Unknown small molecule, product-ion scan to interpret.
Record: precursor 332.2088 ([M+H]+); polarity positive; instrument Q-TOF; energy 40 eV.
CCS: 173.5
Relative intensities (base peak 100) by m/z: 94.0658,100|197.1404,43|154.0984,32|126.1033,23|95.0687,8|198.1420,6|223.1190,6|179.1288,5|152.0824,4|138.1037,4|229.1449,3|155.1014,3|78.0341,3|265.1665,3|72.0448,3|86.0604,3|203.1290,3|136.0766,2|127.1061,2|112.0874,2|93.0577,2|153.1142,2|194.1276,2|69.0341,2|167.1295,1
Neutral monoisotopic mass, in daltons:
331.2008
Formula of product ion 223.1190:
C10H15N4O2+
What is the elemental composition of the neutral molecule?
C17H25N5O2
Any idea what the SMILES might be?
CCCc1n[nH]c(C2CN(C(=O)CC(C)n3cccc3)CCO2)n1
Known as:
1-[2-(3-propyl-1H-1,2,4-triazol-5-yl)morpholin-4-yl]-3-(1H-pyrrol-1-yl)butan-1-one
